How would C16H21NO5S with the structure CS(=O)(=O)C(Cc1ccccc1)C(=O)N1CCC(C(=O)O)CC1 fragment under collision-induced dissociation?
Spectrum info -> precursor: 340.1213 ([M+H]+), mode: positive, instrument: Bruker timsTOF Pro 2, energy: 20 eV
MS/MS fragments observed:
# >30%
294.1164	340.1221
# 5-30%
112.0765	130.0863	156.0650	228.0679	240.0665	261.1364	322.1111
# <5%
84.0818	132.0567	170.0816
CCS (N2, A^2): 172.0
